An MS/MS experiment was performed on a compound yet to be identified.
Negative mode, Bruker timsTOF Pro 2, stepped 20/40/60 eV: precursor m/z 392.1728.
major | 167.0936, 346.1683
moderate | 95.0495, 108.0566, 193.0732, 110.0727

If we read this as [M+HCOO]-, the neutral should be 392.1728 - 44.9982 = 347.1746 Da.
38 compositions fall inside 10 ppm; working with C17H22FN5O2 (-3.3 ppm; RDBE 9).
Interpretation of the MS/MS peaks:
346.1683 C17H21FN5O2-, loss of formic acid from the adduct (CH2O2)
193.0732 C8H9N4O2-, loss of C10H14FNO2
167.0936 C7H11N4O-, loss of C11H12FNO3
110.0727 C5H8N3-, loss of C13H15FN2O4
108.0566 C5H6N3-, loss of C13H17FN2O4
Solution: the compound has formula C17H22FN5O2 and SMILES CNC(=O)Cn1nc(NC(=O)NC(C)c2ccc(F)cc2C)cc1C.
